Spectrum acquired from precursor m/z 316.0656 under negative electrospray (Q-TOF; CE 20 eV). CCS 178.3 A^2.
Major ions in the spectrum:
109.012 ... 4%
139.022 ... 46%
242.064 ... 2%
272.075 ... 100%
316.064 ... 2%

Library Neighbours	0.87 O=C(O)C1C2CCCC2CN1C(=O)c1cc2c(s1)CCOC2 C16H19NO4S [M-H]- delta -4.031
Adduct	[M-H]-
Formula	C16H15NO4S
Fragments	272.075 C15H14NO2S-, 139.022 C7H7OS-, 109.012 C6H5S-
Neutral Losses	CO2 (carbon dioxide) to 272.075
Smiles	c1(CC(=O)O)ccccc1NC(=O)c1cc2c(s1)CCOC2
